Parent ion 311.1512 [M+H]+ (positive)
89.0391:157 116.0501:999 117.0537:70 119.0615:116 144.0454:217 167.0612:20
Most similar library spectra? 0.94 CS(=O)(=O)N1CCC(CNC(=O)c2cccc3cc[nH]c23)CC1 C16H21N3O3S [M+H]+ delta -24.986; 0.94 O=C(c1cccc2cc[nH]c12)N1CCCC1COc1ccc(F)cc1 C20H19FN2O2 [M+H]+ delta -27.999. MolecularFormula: C17H18N4O2. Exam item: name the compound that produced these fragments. 7-[(2S,4R)-2-(1H-imidazol-2-yl)-4-methoxypyrrolidine-1-carbonyl]-1H-indole. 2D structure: COC1CC(c2ncc[nH]2)N(C(=O)c2cccc3cc[nH]c23)C1. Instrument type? Bruker timsTOF Pro 2. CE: 60 eV. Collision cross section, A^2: 174.2.
